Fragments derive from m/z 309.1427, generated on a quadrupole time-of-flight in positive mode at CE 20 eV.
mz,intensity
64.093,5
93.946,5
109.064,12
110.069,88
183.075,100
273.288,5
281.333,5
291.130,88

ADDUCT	[M+H]+
NEUTRAL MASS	308.1348
CANDIDATE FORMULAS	C13H19F3N2O3 (+2.1 ppm), C18H22ClFO (+3.6 ppm), C15H20N2O5 (-5.8 ppm), C19H17FN2O (+9.5 ppm); 34 CHNOPSFCl formulas within 10 ppm
FORMULA	C13H19F3N2O3
FRAGMENTS	291.130 C13H18F3N2O2+; 183.075 C6H10F3N2O+; 109.064 C7H9O+
NEUTRAL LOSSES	H2O (water) to 291.130
SMILES	NC(=O)C1CN(C(=O)C2(O)CCCCC2)CC1C(F)(F)F
